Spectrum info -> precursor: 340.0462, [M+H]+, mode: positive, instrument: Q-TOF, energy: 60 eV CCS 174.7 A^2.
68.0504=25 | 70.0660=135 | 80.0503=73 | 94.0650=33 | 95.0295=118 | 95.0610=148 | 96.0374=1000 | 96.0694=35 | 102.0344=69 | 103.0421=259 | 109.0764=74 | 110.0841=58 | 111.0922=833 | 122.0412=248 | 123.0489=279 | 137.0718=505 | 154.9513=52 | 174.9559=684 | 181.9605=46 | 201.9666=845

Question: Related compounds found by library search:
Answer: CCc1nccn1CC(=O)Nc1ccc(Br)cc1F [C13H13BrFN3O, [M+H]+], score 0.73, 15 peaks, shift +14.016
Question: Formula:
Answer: C14H15BrFN3O
Question: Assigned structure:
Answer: Cc1nn(C)c(C)c1C(=O)Nc1ccc(Br)c(C)c1F
